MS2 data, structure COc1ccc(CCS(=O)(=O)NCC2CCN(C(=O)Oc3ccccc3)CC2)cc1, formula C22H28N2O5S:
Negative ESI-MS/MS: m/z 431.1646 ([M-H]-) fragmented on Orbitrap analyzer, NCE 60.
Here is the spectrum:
48.9748|5 "HOS-";63.9618|29 "O2S-";64.9697|100 "HO2S-";93.0339|59 "C6H5O-";185.0381|4 "C7H9N2O2S-"
